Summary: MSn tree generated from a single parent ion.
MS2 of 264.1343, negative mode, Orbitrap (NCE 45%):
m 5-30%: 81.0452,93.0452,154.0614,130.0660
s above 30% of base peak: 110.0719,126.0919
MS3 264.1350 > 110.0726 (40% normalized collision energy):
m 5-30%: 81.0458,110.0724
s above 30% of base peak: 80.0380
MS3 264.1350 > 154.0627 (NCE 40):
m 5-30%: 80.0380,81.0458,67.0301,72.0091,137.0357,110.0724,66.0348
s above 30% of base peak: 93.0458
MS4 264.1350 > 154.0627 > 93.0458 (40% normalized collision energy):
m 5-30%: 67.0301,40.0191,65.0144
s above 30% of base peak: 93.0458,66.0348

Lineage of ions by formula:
C13H18N3O3- -(C8H10O3)-> C5H8N3-
C13H18N3O3- -(C7H10O)-> C6H8N3O2- -(CH3NO2)-> C5H5N2-
Question: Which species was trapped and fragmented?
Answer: [M-H]-
Question: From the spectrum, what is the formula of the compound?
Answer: C13H19N3O3
Question: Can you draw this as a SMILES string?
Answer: CC1(C)CC(C(=O)NC(Cc2cnc[nH]2)C(=O)O)C1
